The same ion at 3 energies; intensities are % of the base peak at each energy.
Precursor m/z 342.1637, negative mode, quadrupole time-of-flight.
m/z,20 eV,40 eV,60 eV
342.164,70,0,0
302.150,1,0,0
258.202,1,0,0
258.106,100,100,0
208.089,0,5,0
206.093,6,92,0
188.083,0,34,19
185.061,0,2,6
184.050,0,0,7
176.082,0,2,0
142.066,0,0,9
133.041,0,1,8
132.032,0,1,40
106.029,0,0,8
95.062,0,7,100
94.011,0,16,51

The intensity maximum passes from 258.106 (C11H14F2N3O2-) at low energy to 95.062 (C5H7N2-) at high energy.
{"adduct": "[M-H]-", "formula": "C16H23F2N3O3", "smiles": "Cc1nn(C)cc1C1OCCC1NC(=O)C(F)(F)C1(O)CCCC1"}
